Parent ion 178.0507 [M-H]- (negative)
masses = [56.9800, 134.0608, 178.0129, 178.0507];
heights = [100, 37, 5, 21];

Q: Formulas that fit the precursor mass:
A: C7H11F2NS (-0.3 ppm), C9H9NO3 (-1.5 ppm), C4H10ClN5O (+3.3 ppm)
Q: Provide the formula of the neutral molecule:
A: C9H9NO3
Q: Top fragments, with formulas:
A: 134.0608 C8H8NO-
Q: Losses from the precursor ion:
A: CO2 (carbon dioxide) to 134.0608
Q: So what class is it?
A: Benzene and substituted derivatives / Benzoic acids and derivatives
Q: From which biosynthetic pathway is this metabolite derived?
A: Amino acids and Peptides > Small peptides > Aminoacids
Q: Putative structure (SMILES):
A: O=C(O)CNC(=O)c1ccccc1
Q: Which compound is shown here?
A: Hippuric acid
Q: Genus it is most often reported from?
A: Homo
Q: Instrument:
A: Orbitrap ID-X
Q: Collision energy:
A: NCE 20%
